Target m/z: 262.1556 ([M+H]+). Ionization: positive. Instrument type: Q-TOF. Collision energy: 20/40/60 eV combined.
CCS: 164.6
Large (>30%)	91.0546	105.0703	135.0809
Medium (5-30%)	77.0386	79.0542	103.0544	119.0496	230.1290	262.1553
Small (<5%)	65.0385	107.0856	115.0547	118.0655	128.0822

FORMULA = C14H19N3O2
SMILES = COCc1ccc(CNc2nnc(C(C)C)o2)cc1
